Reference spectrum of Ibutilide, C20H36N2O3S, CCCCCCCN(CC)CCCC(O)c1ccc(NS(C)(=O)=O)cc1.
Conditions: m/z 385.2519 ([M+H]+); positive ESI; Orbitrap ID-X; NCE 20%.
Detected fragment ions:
strong (>30%): 367.241 385.251
medium (5-30%): 224.073 144.080
